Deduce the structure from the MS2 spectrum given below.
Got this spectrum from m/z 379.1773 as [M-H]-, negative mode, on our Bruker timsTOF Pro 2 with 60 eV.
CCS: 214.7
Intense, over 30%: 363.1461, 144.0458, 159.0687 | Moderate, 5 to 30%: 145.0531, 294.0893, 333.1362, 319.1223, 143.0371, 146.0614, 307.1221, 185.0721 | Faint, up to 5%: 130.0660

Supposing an [M-H]- ion, M works out to 379.1773 + 1.0073 = 380.1846 Da.
There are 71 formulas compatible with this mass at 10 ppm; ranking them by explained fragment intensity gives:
C21H24N4O3 -0.7 ppm, 100%
C16H25ClN8O +1.6 ppm, 100%
C15H25N8O2P +2.0 ppm, 100%
C14H24N10OS -2.5 ppm, 100%
Tie-break: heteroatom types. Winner C21H24N4O3 (-0.7 ppm, RDBE 12); runner-up C16H25ClN8O needs more element kinds.
Assign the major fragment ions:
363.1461 C20H19N4O3-, loss of CH4
333.1362 C19H17N4O2-, loss of C2H6O
319.1223 C18H15N4O2-, loss of C3H8O
307.1221 C17H15N4O2-, loss of C4H8O
294.0893 C16H12N3O3-, loss of C5H11N
185.0721 C11H9N2O-, loss of C10H14N2O2
146.0614 C9H8NO-, loss of C12H15N3O2
144.0458 C9H6NO-, loss of C12H17N3O2
130.0660 C9H8N-, loss of C12H15N3O3
Hence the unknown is C1CN(c2cccc(CNC(=O)c3ccc4c(c3)NC(=O)C4(C)C)n2)CCO1, corresponding to C21H24N4O3.
